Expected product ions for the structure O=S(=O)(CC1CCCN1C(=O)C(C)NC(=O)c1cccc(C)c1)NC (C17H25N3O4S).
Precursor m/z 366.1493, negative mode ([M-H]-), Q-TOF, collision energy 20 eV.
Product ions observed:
93.9973 = 45 | 146.0273 = 2 | 160.0430 = 2 | 177.0695 = 3 | 188.0711 = 4 | 205.0983 = 14 | 271.1456 = 55 | 302.1875 = 3 | 308.1300 = 2 | 366.1497 = 100
CCS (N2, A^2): 182.1
